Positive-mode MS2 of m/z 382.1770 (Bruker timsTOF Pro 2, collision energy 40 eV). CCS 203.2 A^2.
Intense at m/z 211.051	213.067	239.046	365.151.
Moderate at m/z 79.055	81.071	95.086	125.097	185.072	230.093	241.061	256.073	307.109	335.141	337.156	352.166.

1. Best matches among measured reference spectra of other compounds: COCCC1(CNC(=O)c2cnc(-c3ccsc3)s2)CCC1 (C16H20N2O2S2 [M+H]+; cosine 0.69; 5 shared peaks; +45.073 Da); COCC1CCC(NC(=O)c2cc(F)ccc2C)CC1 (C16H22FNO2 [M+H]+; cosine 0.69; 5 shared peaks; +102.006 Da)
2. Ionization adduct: [M+H]+
3. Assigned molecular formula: C21H23N3O4
4. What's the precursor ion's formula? C21H24N3O4+
5. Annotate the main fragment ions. 365.151 C21H21N2O4+; 335.141 C20H19N2O3+; 239.046 C13H7N2O3+; 213.067 C12H9N2O2+; 211.051 C12H7N2O2+
6. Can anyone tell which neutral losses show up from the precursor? H3N (ammonia) to 365.151
7. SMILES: c1ccc(C(N)=O)cc1Oc1ccc(NC(=O)C2(C3CC3)CCOCC2)cn1
8. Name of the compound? N-[6-(3-carbamoylphenoxy)pyridin-3-yl]-4-cyclopropyloxane-4-carboxamide
